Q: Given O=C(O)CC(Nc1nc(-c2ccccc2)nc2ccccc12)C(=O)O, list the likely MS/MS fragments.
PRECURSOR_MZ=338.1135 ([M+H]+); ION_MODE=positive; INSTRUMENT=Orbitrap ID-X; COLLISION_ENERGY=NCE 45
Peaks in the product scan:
BEGIN PEAKS
205.0758;11.8 (C14H9N2+)
207.0914;15.4 (C14H11N2+)
221.1071;7.9
222.1024;10.5 (C14H12N3+)
223.0863;5.7
234.1022;83.4 (C15H12N3+)
246.1022;2.3 (C16H12N3+)
248.1177;100.0 (C16H14N3+)
274.0971;9.8 (C17H12N3O+)
278.0921;10.2 (C16H12N3O2+)
294.1234;4.8 (C17H16N3O2+)
338.1132;3.6 (C18H16N3O4+)
END PEAKS
